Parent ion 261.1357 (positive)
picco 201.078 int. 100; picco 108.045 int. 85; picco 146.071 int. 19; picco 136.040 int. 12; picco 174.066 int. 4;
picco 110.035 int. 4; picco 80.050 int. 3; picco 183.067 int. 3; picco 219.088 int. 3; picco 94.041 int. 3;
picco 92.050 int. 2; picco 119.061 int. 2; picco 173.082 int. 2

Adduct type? [M+H]+
Neutral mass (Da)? 260.1273
Candidate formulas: C13H16N4O2 (+4.2 ppm), C13H24OS2 (+6.0 ppm), C8H17ClN8 (+7.5 ppm), C10H20N4O2S (-8.7 ppm); 13 CHNOPSFCl formulas within 10 ppm
Chemical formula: C13H16N4O2
Formula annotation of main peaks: 201.078 C10H9N4O+, 136.040 C7H6NO2+, 108.045 C6H6NO+
Report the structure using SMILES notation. Cc1cc(C(=O)Nc2ccnn2C(C)C)cc(O)n1
Which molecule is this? 2-hydroxy-6-methyl-N-[1-(propan-2-yl)-1H-pyrazol-5-yl]pyridine-4-carboxamide
Instrument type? Bruker timsTOF Pro 2
CE: 40 eV
Collision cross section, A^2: 167.9
